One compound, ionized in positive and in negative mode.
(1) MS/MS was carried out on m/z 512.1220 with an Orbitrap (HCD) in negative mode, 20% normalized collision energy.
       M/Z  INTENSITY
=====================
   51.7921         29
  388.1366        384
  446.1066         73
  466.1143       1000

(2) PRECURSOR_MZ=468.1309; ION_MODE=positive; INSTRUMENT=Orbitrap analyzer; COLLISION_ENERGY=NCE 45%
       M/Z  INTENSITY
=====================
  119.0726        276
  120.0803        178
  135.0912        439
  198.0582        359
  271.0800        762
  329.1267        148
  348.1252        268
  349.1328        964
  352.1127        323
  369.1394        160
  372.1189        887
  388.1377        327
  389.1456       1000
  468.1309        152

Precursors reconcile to 467.1238 from 512.1220 as [M+HCOO]-; 467.1236 from 468.1309 as [M+H]+.
Molecular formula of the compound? C20H20F3N5O3S. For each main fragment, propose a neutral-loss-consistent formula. from the [M+H]+ precursor, 389.1456 C19H18F3N5O+, 388.1377 C19H17F3N5O+, 271.0800 C11H10F3N4O+, 198.0582 C9H12NO2S+, 135.0912 C8H11N2+. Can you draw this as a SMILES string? CN(c1cccc(CNc2nc(Nc3ccc(O)cc3)ncc2C(F)(F)F)c1)S(C)(=O)=O.
